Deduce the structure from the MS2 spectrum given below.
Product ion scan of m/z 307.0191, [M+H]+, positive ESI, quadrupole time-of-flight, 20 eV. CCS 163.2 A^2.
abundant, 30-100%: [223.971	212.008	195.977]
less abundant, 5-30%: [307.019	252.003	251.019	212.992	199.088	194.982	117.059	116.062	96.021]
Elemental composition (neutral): C12H11BrN4O
Which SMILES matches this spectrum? O=C(NC1(c2cccc(Br)c2)CC1)c1c[nH]nn1
